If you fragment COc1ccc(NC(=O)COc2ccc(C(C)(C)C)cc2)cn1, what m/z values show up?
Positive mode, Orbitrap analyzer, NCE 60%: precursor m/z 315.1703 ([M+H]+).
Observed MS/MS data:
strong (>30%): 124.0627 [C6H8N2O+] 151.0498 [C7H7N2O2+] 165.0656 [C8H9N2O2+]
medium (5-30%): 80.0491 [C5H6N+] 95.0600 [C5H7N2+] 108.0440 [C6H6NO+] 109.0393 [C5H5N2O+] 110.0471 [C5H6N2O+] 123.0549 [C6H7N2O+] 123.0673 [C7H9NO+] 125.0705 [C6H9N2O+] 137.0706 [C7H9N2O+] 150.0421 [C7H6N2O2+] 166.0735 [C8H10N2O2+]
weak (<5%): 107.0488 [C7H7O+] 122.0472 [C6H6N2O+]
